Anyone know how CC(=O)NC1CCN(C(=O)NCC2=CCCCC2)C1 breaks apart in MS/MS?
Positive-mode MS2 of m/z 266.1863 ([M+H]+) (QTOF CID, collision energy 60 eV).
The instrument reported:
MAJOR: [70.0655 [C4H8N+],85.0400 [C3H5N2O+],87.0921 [C4H11N2+],95.0857 [C7H11+]]
MODERATE: [68.0499 [C4H6N+],84.0450 [C4H6NO+],93.0701 [C7H9+],113.0711 [C5H9N2O+]]
CCS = 162.8
